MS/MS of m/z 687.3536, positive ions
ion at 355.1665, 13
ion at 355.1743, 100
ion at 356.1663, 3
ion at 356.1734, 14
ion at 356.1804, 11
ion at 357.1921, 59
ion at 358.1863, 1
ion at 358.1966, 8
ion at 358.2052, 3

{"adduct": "[2M+Na]+", "formula": "C15H23F3N4O", "instrument": "Bruker timsTOF Pro 2", "collision_energy": "20/40/60 eV combined", "ccs": "259.5"}
